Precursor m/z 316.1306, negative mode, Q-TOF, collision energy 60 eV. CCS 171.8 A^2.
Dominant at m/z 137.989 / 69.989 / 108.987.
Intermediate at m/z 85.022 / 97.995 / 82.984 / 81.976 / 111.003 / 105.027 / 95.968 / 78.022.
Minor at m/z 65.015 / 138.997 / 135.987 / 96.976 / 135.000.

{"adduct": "[M-H]-", "neutral_mass": "317.1373", "precursor_ion": "C14H20F2N3OS-", "fragments": "137.989 C5H2N2OS-, 108.987 C4HN2S-, 97.995 C3H2N2S-, 82.984 C3HNS-, 81.976 C3NS-", "formula": "C14H21F2N3OS", "rdbe": "5", "groups": "amide; aniline nitrogen; piperidine; thiazole", "smiles": "CC1CCCN(C(=O)Cc2csc(NCC(F)F)n2)C1C", "name": "2-{2-[(2,2-difluoroethyl)amino]-1,3-thiazol-4-yl}-1-(2,3-dimethylpiperidin-1-yl)ethan-1-one"}
